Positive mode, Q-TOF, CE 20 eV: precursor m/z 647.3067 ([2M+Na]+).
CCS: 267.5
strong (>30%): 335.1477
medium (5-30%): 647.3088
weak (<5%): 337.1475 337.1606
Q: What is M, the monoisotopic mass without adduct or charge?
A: 312.1586
Q: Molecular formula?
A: C17H20N4O2
